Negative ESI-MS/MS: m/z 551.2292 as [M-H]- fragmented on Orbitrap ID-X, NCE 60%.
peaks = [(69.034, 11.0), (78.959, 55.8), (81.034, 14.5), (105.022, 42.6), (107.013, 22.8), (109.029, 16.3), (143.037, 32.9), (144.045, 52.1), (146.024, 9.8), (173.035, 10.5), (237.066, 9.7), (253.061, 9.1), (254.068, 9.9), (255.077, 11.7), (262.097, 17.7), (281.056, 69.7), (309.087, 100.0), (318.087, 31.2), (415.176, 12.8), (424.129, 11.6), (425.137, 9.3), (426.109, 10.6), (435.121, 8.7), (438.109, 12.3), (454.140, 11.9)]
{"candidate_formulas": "C32H32N4O5 (-1.4 ppm), C28H42ClN2O3PS (+4.1 ppm), C16H37FN8O10S (+5.0 ppm); 226 CHNOPSFCl formulas within 5 ppm", "formula": "C32H32N4O5", "smiles": "Cc1ccc(NC(=O)c2ccc3c(c2)OCCO3)cc1NC(=O)c1ccc2nc(OCCN3CCCC3)ccc2c1"}
